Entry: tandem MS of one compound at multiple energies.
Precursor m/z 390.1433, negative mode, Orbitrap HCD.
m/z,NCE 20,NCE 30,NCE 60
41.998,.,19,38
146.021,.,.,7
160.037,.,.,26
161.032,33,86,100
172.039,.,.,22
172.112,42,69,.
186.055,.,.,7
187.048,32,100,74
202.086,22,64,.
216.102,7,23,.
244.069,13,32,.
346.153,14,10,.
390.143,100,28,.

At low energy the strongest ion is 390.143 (C20H19F3N3O2-), but at high energy 161.032 (C6H4F3N2-) outgrows it.
How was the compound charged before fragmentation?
[M-H]-
What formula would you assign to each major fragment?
346.153 C19H19F3N3-, 216.102 C13H14NO2-, 202.086 C12H12NO2-, 187.048 C8H6F3N2-, 172.112 C12H14N-, 172.039 C10H6NO2-, 161.032 C6H4F3N2-, 160.037 C7H5F3N-
Molecular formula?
C20H20F3N3O2
Structural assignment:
CCC(C(=O)N1CCN(c2ccnc(C(F)(F)F)c2)C(=O)C1)c1ccccc1
